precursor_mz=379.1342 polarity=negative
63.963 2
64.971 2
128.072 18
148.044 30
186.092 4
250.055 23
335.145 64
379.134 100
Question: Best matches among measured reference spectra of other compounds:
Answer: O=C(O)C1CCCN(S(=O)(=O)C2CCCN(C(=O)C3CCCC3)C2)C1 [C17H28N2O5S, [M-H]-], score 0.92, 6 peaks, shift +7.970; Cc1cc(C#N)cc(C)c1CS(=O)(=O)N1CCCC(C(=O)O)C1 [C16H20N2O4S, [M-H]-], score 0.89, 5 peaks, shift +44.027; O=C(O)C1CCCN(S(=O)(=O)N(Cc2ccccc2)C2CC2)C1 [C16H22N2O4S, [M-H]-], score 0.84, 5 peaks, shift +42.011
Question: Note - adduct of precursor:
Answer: [M-H]-
Question: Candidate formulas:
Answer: C11H24N8O3S2 (+0.5 ppm), C18H24N2O5S (+2.3 ppm), C13H22F2N6O3S (-7.2 ppm), C22H16N6O (+7.7 ppm); 116 CHNOPSFCl formulas within 10 ppm
Question: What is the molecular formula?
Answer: C18H24N2O5S
Question: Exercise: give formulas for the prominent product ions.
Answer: 335.145 C17H23N2O3S-; 250.055 C12H12NO3S-; 186.092 C12H12NO-; 148.044 C5H10NO2S-; 128.072 C6H10NO2-
Question: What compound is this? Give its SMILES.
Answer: O=C(O)C1CCCN(S(=O)(=O)C2CCCN(C(=O)c3ccccc3)C2)C1
Question: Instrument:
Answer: Bruker timsTOF Pro 2
Question: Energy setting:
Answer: stepped 20/40/60 eV
Question: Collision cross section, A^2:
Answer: 183.7
